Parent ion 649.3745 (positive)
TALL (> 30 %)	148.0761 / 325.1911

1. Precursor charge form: [2M+H]+
2. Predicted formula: C20H24N2O2
3. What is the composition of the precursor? C40H49N4O4+
4. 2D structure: CN(C)c1ccc(C(=O)N2CCC(Oc3ccccc3)CC2)cc1
5. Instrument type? Bruker timsTOF Pro 2
6. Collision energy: 40 eV
7. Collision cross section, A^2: 272.4
